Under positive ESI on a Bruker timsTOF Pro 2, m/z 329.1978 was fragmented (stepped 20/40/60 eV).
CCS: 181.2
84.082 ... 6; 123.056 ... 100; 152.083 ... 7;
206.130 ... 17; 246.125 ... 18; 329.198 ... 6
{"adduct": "[M+H]+", "candidate_formulas": "C13H27F3N4S (-1.0 ppm), C12H30Cl2N6 (-1.1 ppm), C18H24N4O2 (+1.8 ppm); 29 CHNOPSFCl formulas within 10 ppm", "formula": "C18H24N4O2", "precursor_ion": "C18H25N4O2+", "fragments": "206.130 C11H16N3O+; 152.083 C7H10N3O+; 123.056 C6H7N2O+; 84.082 C5H10N+", "groups": "amide, methoxy, aniline nitrogen, benzene ring, piperidine, pyrazole", "smiles": "COc1cccc(NC2CCN(C(=O)c3n[nH]c(C)c3C)CC2)c1"}
